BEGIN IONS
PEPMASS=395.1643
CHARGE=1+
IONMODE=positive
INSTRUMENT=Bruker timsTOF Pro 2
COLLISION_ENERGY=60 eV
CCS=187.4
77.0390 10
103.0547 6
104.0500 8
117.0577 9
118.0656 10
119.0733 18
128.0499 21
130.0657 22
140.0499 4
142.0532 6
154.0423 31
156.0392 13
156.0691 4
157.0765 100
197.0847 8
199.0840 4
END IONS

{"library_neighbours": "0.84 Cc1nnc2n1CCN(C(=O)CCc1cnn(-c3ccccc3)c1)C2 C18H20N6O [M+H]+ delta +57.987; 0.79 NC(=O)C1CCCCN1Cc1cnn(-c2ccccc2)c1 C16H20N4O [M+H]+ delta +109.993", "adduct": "[M+H]+", "formula": "C22H23ClN4O", "name": "1-[4-(3-chlorophenyl)piperazin-1-yl]-3-(1-phenyl-1H-pyrazol-4-yl)propan-1-one", "smiles": "O=C(CCc1cnn(-c2ccccc2)c1)N1CCN(c2cccc(Cl)c2)CC1"}
